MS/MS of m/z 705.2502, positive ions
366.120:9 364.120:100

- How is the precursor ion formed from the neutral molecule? [2M+Na]+
- Formula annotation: C16H23NO5S
- Ring/double-bond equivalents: 6
- Which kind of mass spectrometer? Bruker timsTOF Pro 2
- CE: 60 eV
- CCS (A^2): 269.3
